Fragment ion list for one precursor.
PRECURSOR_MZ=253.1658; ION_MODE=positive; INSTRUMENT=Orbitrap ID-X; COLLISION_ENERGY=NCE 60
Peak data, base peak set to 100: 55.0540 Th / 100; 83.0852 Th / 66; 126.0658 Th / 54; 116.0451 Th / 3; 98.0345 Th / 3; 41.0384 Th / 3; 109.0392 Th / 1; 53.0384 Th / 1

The [M+H]+ assignment implies a neutral mass of 253.1658 - 1.0073 = 252.1585 Da.
Note: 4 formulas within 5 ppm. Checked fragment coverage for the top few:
C12H20N4O2 -0.4 ppm, 100%
C7H21ClN8 +3.0 ppm, 73%
C11H24O6 +4.9 ppm, 0%
C9H21FN4O3 -4.9 ppm, 73%
m/z 126.0658 -> C5H8N3O+ (from C12H20N4O2); no match within C7H21ClN8.
Best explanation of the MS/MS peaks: C12H20N4O2 (-0.4 ppm, RDBE 5).
Key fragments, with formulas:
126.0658 C5H8N3O+, loss of C7H13NO
98.0345 C3H4N3O+, loss of C9H17NO
83.0852 C6H11+, loss of C6H10N4O2
55.0540 C4H7+, loss of C8H14N4O2
Compound: N-[3-(5-oxo-2,5-dihydro-1H-1,2,4-triazol-3-yl)propyl]cyclohexanecarboxamide. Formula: C12H20N4O2. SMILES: O=C(NCCCc1n[nH]c(=O)[nH]1)C1CCCCC1.
